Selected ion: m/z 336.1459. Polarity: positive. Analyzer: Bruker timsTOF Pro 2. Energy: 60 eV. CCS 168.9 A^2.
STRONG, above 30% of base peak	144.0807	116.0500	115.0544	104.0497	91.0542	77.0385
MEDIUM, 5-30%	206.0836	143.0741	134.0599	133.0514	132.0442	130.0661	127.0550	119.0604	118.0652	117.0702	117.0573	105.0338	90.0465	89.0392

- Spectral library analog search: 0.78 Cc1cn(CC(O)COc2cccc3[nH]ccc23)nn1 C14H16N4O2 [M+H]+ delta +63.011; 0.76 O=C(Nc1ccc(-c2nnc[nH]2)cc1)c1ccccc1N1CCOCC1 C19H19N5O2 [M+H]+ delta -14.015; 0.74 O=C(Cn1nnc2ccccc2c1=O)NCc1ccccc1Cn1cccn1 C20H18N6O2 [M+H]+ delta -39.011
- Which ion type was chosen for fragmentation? [M+H]+
- Neutral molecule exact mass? 335.1382
- Candidate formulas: C18H17N5O2 (+1.2 ppm), C12H24F3NO4S (+2.4 ppm), C10H21F4N5OS (-5.0 ppm), C10H22ClN9S (-6.3 ppm); 49 CHNOPSFCl formulas within 10 ppm
- Formula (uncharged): C18H17N5O2
- Assign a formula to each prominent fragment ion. 144.0807 C10H10N+; 117.0573 C8H7N+; 116.0500 C8H6N+; 104.0497 C7H6N+; 77.0385 C6H5+
- Assigned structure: OC(COc1cccc2[nH]ccc12)Cn1nnc(-c2ccccc2)n1
